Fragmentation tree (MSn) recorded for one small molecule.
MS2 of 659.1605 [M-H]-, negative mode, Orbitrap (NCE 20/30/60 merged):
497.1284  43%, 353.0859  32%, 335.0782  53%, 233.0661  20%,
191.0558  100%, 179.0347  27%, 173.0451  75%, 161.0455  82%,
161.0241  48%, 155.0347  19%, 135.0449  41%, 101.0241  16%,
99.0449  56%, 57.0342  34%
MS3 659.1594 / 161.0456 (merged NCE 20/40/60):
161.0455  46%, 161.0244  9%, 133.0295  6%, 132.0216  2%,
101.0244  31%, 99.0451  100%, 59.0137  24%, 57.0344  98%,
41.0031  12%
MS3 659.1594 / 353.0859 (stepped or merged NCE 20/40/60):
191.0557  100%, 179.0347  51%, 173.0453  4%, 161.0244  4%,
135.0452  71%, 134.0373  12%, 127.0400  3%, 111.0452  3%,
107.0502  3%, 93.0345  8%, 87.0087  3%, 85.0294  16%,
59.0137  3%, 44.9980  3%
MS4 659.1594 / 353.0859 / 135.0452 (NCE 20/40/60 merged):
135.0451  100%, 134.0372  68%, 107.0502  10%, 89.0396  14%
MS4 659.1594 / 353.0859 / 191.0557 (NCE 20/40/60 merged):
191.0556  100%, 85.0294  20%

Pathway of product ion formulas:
C31H31O16-, minus C25H22O11 gives C6H9O5-
C31H31O16-, minus C15H14O7 gives C16H17O9-, minus C8H10O7 gives C8H7O2-
Question: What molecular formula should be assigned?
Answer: C31H32O16
Question: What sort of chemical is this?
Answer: Organic acids and derivatives > Carboxylic acids and derivatives > Pentacarboxylic acids and derivatives
Question: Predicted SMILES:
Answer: OC(C)(CC(=O)O)CC(=O)OC1C(OC(=O)C=Cc2ccc(O)c(O)c2)CC(O)(C(=O)O)CC1OC(=O)C=Cc1ccc(O)c(O)c1
